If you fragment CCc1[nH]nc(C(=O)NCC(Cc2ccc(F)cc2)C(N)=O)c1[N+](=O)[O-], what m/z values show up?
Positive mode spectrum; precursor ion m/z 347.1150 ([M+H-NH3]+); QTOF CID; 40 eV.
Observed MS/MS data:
mz	height
109.044	13
115.051	3
115.056	25
133.047	7
135.062	100
163.053	3
163.057	3
168.037	7
168.042	8
Ion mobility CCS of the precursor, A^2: 169.0
